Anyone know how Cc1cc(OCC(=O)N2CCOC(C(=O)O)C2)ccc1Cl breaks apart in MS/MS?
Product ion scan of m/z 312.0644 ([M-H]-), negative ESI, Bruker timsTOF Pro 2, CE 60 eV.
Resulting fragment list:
# MAJOR [above 30% of base peak]
141.0110
# MODERATE [5-30%]
130.0505 / 105.0338
# MINOR [below 5%]
166.0434
CCS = 178.4
